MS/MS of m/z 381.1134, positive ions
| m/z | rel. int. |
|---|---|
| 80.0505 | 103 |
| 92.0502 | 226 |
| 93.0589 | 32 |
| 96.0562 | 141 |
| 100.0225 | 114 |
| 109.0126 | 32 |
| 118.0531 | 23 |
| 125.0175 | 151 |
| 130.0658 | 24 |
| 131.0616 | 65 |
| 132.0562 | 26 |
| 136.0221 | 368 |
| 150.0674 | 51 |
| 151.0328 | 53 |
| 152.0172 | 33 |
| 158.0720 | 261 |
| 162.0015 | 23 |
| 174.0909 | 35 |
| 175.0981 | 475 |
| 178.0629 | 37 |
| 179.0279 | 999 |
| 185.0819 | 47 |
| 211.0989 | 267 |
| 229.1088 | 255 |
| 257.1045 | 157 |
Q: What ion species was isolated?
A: [M+H]+
Q: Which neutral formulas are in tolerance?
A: C18H13F5N4 (+0.2 ppm), C18H16N6O2S (+1.5 ppm), C14H28Cl2FO4P (-6.6 ppm), C16H15F3N6S (+8.0 ppm); 163 CHNOPSFCl formulas within 10 ppm
Q: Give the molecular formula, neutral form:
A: C18H16N6O2S
Q: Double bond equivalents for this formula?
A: 14
Q: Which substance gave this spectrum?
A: N-{1-[(pyridin-4-yl)methyl]-1H-pyrazol-3-yl}-3-[3-(thiophen-3-yl)-1,2,4-oxadiazol-5-yl]propanamide
Q: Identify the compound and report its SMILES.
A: n1oc(CCC(=O)Nc2ccn(Cc3ccncc3)n2)nc1-c1ccsc1
Q: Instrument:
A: Bruker timsTOF Pro 2
Q: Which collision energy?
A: 40 eV
Q: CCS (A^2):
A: 177.6
